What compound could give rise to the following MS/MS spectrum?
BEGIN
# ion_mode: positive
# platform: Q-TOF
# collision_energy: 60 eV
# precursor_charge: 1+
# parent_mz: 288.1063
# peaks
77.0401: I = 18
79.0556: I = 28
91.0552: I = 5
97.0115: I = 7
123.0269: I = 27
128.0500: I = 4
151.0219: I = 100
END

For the [M+H]+ case the neutral comes to 288.1063 - 1.0073 = 287.0990 Da.
Elemental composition C16H17NO2S (+3.6 ppm, RDBE 9), picked from 30 formulas within 10 ppm.
Interpreting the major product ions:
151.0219 C8H7OS+, loss of C8H11NO
128.0500 C9H6N+, loss of C7H12O2S
123.0269 C7H7S+, loss of C9H11NO2
97.0115 C5H5S+, loss of C11H13NO2
91.0552 C7H7+, loss of C9H11NO2S; benzyl/tropylium
79.0556 C6H7+, loss of C10H11NO2S
77.0401 C6H5+, loss of C10H13NO2S; phenyl
Substructures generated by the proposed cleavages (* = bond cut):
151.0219 *C(=O)c1cc2c(s1)CCC2
123.0269 *c1cc2c(s1)CCC2
91.0552 *Cc1cccc(*)c1
79.0556 *c1cccc(*)c1
Structure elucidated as O=C(Nc1cccc(CCO)c1)c1cc2c(s1)CCC2; its formula is C16H17NO2S.
